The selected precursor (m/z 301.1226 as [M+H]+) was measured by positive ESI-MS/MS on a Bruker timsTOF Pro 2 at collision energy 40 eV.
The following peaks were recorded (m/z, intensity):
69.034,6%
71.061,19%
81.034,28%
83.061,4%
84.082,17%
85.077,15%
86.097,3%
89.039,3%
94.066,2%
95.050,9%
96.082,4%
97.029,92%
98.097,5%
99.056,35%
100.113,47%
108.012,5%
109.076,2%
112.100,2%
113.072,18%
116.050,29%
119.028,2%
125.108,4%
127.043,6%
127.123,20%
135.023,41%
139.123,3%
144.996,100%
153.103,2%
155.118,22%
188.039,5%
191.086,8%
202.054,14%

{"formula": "C13H20N2O4S", "smiles": "Cc1ccc(S(=O)(=O)N2CCN(CC(C)C)C(=O)C2)o1", "name": "4-[(5-methylfuran-2-yl)sulfonyl]-1-(2-methylpropyl)piperazin-2-one"}
